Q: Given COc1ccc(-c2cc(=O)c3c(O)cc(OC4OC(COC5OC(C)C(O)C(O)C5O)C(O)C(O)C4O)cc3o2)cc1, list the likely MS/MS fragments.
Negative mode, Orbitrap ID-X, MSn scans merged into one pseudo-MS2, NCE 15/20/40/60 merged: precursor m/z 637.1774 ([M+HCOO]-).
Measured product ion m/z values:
(63.0239 132);(65.0032 66);(83.0138 53);(107.0139 85);(117.0347 33);(151.0036 93);(211.0400 72);(239.0349 81);(240.0427 65);(267.0297 32);(268.0374 924);(283.0607 1000)
